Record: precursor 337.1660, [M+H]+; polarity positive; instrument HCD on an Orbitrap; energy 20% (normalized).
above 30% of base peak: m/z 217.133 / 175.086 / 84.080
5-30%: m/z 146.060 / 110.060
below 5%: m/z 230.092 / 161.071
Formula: C19H20N4O2
Diagnostic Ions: 84.080 = tetrahydropyridinium (piperidine type)
Groups: nitrile, urea, benzene ring, pyridine, piperidine
Smiles: Cc1cccc(NC(=O)N2CCC(Oc3ncccc3C#N)CC2)c1
